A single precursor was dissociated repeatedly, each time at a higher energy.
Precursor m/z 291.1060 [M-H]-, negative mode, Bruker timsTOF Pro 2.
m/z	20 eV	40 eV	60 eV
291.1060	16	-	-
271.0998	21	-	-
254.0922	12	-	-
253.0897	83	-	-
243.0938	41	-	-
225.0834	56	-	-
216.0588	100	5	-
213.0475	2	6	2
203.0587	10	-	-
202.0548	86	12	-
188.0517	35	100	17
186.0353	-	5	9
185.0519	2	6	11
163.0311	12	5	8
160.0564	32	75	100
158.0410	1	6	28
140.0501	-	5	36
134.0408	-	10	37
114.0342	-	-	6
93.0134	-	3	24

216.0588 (C11H7FN3O-) is most intense at low collision energy but is overtaken by 160.0564 (C10H7FN-) at high collision energy.
Formula: C14H14F2N4O
Smiles: Cc1n[nH]nc1C(=O)N(Cc1ccc(F)cc1F)C1CC1
